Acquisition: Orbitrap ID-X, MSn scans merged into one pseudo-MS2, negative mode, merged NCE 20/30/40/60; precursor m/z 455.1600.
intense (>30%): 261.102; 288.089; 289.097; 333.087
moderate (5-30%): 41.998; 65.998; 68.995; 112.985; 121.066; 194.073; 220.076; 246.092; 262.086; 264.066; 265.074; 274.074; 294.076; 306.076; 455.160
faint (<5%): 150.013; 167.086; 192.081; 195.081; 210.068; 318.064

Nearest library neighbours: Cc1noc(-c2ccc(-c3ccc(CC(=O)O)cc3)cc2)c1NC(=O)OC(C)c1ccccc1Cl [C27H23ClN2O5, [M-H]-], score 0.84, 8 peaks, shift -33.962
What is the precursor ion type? [M-H]-
Formula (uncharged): C27H24N2O5
Can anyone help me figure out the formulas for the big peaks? 333.087 C19H13N2O4-, 289.097 C18H13N2O2-, 261.102 C17H13N2O-, 246.092 C17H12NO-, 41.998 CNO-
Predicted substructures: carboxylic acid; carbamate; benzene ring
Propose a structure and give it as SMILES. Cc1noc(-c2ccc(-c3ccc(CC(=O)O)cc3)cc2)c1NC(=O)OC(C)c1ccccc1
